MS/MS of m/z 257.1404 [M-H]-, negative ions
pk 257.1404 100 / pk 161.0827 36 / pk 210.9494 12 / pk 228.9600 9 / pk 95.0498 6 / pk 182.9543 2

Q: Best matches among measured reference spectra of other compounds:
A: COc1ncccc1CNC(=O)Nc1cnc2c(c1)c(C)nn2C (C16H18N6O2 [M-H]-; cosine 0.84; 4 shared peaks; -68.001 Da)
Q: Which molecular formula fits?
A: C14H18N4O
Q: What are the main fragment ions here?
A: 161.0827 C8H9N4-, 95.0498 C6H7O-
Q: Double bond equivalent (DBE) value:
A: 8
Q: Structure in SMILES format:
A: Cc1nn(C)c2ncc(NC(=O)C3CC3(C)C)cc12
Q: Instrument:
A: Orbitrap ID-X
Q: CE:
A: NCE 20
